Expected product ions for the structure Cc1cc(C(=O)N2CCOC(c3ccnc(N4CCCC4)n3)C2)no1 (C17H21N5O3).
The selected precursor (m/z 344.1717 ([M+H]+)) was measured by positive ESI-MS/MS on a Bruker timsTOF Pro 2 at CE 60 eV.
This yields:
major, above 30% of base peak: m/z 109.040	110.024	136.051	150.067	164.118	178.098	190.098
moderate, 5-30%: m/z 108.056	122.072	134.072	162.103	192.113
